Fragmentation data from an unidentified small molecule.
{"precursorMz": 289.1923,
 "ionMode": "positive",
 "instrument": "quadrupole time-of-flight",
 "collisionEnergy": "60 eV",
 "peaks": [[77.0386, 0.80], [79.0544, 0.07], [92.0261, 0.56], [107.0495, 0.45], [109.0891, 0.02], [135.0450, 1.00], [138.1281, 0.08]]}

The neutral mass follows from [M+H]+ as 289.1923 - 1.0073 = 288.1850 Da.
There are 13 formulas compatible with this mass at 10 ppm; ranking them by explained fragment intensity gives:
C17H24N2O2 +4.3 ppm, 100%
C10H24N8S +1.9 ppm, 66%
C10H21FN8O +9.7 ppm, 66%
C12H25ClN6 +7.3 ppm, 39%
C12H22F2N6 -8.3 ppm, 33%
Fragment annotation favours C17H24N2O2, with a +4.3 ppm error and RDBE of 7.
Peak-by-peak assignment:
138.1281 C9H16N+, loss of C8H9NO2
135.0450 C8H7O2+, loss of C9H18N2; methylenedioxybenzyl or methoxybenzoyl
107.0495 C7H7O+, loss of C10H18N2O
92.0261 C6H4O+, loss of C11H21N2O
79.0544 C6H7+, loss of C11H18N2O2
77.0386 C6H5+, loss of C11H20N2O2; phenyl
Suggested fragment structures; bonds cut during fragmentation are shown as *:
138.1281 *CC1CCN(C2CC2)CC1
135.0450 *C(=O)c1ccc(OC)cc1
107.0495 *c1ccc(OC)cc1
92.0261 *Oc1ccc(*)cc1
Structure: COc1ccc(C(=O)NCC2CCN(C3CC3)CC2)cc1 (C17H24N2O2).
